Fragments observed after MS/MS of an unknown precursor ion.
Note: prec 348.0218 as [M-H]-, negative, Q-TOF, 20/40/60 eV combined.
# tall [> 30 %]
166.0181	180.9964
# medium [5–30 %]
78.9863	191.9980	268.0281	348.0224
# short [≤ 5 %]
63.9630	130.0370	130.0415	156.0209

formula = C15H12ClN3O3S
smiles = CS(=O)(=O)c1ccccc1C(=O)Nc1nc2ccc(Cl)cc2[nH]1
